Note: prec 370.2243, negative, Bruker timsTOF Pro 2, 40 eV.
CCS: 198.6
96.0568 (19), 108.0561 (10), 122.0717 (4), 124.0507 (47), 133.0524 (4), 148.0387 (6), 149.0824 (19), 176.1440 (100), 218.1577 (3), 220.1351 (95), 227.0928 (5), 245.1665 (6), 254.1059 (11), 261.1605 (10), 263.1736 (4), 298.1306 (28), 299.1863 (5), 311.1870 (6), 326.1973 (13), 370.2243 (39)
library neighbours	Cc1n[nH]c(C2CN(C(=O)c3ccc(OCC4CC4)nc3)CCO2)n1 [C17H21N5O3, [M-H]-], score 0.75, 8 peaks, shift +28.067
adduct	[M-H]-
candidate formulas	C20H29N5O2 (-1.5 ppm), C15H32F3N5S (-4.0 ppm), C14H35Cl2N7 (-4.1 ppm), C17H30FN5O3 (-4.6 ppm); 31 CHNOPSFCl formulas within 10 ppm
formula	C20H29N5O2
fragments	298.1306 C15H16N5O2-, 176.1440 C12H18N-, 124.0507 C5H6N3O-
smiles	CCCCN(CC)c1ccc(C(=O)N2CCOC(c3nc(C)n[nH]3)C2)cc1
